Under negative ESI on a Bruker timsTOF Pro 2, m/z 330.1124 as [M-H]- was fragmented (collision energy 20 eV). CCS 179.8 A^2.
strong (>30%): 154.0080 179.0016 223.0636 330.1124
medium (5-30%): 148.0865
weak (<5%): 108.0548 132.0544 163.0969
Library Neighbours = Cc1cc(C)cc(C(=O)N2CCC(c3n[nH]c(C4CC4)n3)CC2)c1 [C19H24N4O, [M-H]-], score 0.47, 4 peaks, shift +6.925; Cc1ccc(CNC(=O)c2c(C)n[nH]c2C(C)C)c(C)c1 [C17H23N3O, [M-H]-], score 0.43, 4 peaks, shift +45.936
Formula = C16H18ClN5O
Precursor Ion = C16H17ClN5O-
Groups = tertiary amine, benzene ring, imidazole, aryl chloride
Smiles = CC(C)N(Cc1c[nH]cn1)Cc1nnc(-c2ccccc2Cl)o1
